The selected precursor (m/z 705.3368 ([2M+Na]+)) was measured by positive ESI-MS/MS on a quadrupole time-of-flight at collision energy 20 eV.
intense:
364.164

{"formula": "C19H23N3O3", "fragments": "364.164 C19H23N3NaO3+"}
